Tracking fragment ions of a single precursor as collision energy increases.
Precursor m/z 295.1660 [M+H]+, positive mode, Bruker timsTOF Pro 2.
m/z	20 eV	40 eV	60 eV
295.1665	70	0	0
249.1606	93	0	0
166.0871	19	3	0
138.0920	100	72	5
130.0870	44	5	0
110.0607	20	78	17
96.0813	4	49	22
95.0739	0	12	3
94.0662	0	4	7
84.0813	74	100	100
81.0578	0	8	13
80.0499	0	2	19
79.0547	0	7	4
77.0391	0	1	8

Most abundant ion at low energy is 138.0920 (C8H12NO+); at high energy it is 84.0813 (C5H10N+).
Question: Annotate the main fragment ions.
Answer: 249.1606 C14H21N2O2+; 166.0871 C9H12NO2+; 138.0920 C8H12NO+; 130.0870 C6H12NO2+; 110.0607 C6H8NO+; 96.0813 C6H10N+; 95.0739 C6H9N+; 84.0813 C5H10N+
Question: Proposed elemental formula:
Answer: C15H22N2O4
Question: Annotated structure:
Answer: Cc1noc(C)c1CC(C)C(=O)NC1(C(=O)O)CCCC1
Question: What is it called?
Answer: 1-[3-(3,5-dimethyl-1,2-oxazol-4-yl)-2-methylpropanamido]cyclopentane-1-carboxylic acid
